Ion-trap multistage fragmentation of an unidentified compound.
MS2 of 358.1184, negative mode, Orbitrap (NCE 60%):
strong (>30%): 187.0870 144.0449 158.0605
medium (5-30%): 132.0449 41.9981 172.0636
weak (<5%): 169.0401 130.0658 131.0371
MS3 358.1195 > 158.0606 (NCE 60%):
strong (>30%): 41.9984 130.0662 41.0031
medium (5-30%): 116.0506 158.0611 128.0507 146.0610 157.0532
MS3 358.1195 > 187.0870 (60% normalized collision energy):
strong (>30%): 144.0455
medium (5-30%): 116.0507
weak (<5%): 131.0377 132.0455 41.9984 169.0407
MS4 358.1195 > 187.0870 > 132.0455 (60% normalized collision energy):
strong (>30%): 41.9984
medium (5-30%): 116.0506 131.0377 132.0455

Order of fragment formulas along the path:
C21H16N3O3- -(C11H8N2O2)-> C10H8NO-
C21H16N3O3- -(C10H5NO2)-> C11H11N2O- -(C3H5N)-> C8H6NO-
1. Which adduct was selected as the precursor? [M-H]-
2. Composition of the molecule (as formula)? C21H17N3O3
3. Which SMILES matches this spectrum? O=C(c1c[nH]c(=O)c2ccccc12)N1CCC2(C1)C(=O)Nc1ccccc12
